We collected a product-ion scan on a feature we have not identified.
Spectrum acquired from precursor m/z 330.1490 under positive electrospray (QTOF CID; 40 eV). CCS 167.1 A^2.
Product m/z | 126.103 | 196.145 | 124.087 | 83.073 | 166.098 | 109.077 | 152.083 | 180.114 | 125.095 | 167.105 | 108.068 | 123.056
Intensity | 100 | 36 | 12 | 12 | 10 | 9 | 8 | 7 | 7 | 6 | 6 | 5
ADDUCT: [M+H]+
FORMULA: C14H23N3O4S
SMILES: CC(C)c1nc(C2CCCN(C(=O)C(C)S(C)(=O)=O)C2)no1
